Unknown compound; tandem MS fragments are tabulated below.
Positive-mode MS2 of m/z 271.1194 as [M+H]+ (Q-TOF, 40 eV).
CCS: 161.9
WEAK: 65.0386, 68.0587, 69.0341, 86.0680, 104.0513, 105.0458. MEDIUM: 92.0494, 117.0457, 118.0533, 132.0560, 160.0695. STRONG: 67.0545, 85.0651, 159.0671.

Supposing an [M+H]+ ion, M works out to 271.1194 - 1.0073 = 270.1121 Da.
Exam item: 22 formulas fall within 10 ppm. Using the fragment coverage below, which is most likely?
C14H14N4O2 +1.7 ppm, 95%
C13H18O6 +6.6 ppm, 71%
C9H20FN2O4P -8.7 ppm, 74%
Chosen: C14H14N4O2. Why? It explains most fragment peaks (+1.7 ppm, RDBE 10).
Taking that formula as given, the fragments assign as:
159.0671 C8H7N4+, loss of C6H8O2
118.0533 C7H6N2+, loss of C7H9N2O2
117.0457 C7H5N2+, loss of C7H10N2O2
85.0651 C5H9O+, loss of C9H6N4O
67.0545 C5H7+, loss of C9H8N4O2
The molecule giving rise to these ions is c1ccc2c(-c3noc(C4CCOCC4)n3)n[nH]c2c1 (C14H14N4O2).
